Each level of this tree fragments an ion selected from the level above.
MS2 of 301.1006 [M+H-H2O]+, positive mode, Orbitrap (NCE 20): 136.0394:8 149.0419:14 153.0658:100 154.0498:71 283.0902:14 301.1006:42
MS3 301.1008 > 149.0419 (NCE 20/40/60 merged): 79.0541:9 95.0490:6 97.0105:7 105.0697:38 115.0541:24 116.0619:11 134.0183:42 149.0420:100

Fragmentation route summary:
C16H17N2O2S+ -(C7H8N2O2)-> C9H9S+
Question: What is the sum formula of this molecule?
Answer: C16H18N2O3S
Question: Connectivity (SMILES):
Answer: Cn1cccc(C(=O)NCC2(O)CCCc3sccc32)c1=O
